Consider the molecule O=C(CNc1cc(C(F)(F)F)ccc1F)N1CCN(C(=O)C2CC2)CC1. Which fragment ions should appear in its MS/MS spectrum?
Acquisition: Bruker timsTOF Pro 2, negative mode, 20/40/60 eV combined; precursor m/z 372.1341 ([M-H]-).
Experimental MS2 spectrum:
mass/charge  Int.  label
84.0455  4  C4H6NO-
143.0108  8  C7H2F3-
153.1030  6  C8H13N2O-
163.0179  17  C7H3F4-
185.0329  13  C8H4F3N2-
198.0405  5  C9H5F3N2-
199.0250  4  C9H4F3NO-
200.0216  14
213.0286  12  C9H4F3N2O-
218.0234  9  C9H4F4NO-
240.0576  6
241.0599  100  C11H8F3N2O-
283.0737  19
284.1027  10
352.1289  66  C17H17F3N3O2-
372.1352  27  C17H18F4N3O2-
